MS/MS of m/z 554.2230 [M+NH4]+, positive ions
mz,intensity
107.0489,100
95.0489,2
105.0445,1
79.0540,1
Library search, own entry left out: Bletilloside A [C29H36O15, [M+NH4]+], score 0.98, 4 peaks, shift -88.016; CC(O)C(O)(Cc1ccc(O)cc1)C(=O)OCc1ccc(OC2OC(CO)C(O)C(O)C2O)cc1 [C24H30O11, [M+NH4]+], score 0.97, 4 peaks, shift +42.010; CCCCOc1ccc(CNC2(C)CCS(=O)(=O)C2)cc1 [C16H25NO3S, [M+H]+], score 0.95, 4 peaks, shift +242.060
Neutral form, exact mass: 536.1894
Formula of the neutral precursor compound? C26H32O12
Determine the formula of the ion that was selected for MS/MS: C26H36NO12+
Fragmentation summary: 107.0489 C7H7O+
Which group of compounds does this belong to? Carbohydrates and carbohydrate conjugates
What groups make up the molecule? ester; phenol; alcohol; glycoside; benzene ring
Output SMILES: CC(=O)OC(C)C(O)(Cc1ccc(O)cc1)C(=O)OCc1ccc(OC2OC(CO)C(O)C(O)C2O)cc1
Instrument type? Orbitrap ID-X
Collision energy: NCE 60%
